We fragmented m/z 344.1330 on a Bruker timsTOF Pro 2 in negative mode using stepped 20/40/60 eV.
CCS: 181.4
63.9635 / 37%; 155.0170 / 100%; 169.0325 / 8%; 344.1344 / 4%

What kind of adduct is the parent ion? [M-H]-. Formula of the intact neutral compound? C19H23NO3S. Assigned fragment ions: 169.0325 C8H9O2S-, 155.0170 C7H7O2S-, 63.9635 O2S-. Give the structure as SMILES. CC(C)(C(=O)NCCS(=O)(=O)Cc1ccccc1)c1ccccc1.
